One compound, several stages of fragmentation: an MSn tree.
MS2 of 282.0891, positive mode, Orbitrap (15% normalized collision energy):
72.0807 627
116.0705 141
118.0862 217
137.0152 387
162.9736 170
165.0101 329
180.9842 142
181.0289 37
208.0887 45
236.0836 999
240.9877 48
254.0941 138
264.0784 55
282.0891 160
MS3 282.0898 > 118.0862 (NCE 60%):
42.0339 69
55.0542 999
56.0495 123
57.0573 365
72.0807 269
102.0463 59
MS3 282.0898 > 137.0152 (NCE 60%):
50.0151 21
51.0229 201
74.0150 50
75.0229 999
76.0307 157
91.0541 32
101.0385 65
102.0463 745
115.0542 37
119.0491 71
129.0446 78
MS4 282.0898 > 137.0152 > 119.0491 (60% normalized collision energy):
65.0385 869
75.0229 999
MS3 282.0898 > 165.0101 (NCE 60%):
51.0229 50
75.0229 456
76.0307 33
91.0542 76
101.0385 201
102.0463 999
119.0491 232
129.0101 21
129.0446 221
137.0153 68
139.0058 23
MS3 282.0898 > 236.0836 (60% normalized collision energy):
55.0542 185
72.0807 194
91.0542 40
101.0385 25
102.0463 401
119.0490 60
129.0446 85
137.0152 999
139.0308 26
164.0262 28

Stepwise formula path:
C14H17ClNO3+ -(C9H5ClO)-> C5H12NO2+
C14H17ClNO3+ -(C6H11NO3)-> C8H6Cl+
C14H17ClNO3+ -(C5H11NO2)-> C9H6ClO+
C14H17ClNO3+ -(CH2O2)-> C13H15ClNO+
1. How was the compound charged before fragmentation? [M+H]+
2. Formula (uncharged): C14H16ClNO3
3. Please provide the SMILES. CC(C)C(NC(=O)C1Cc2ccc(Cl)cc21)C(=O)O
